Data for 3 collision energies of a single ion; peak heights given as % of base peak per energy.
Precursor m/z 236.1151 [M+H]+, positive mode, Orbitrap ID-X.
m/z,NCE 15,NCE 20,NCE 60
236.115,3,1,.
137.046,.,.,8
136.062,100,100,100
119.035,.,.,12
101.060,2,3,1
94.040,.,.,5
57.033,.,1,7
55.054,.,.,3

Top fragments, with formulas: 136.062 C5H6N5+, 119.035 C5H3N4+
Anyone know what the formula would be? C10H13N5O2
Assigned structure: CC1OC(n2cnc3c(N)ncnc32)CC1O
Name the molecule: 2',5'-Dideoxyadenosine
